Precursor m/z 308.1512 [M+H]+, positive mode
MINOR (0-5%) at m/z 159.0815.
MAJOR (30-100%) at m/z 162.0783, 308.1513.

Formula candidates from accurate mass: C14H18FN5O2 (-1.7 ppm), C17H17N5O (+2.0 ppm), C15H22N3O2P (-3.4 ppm), C13H25NO5S (-4.6 ppm); 25 CHNOPSFCl formulas within 10 ppm. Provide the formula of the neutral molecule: C17H17N5O. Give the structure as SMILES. Cn1ncc2c(N3CC=C(c4ccc(O)cc4)CC3)ncnc21. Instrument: Bruker timsTOF Pro 2. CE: 20 eV. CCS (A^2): 177.4.
